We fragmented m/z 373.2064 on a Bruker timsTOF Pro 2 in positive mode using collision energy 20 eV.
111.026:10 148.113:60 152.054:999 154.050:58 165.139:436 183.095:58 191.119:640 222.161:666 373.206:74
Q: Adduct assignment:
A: [M+H]+
Q: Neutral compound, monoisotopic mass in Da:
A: 372.1984
Q: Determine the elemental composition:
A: C20H28N4OS
Q: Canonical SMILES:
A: Cc1nc2c(s1)C(N(C)C(=O)NC(c1ncccc1C)C(C)C)CCC2
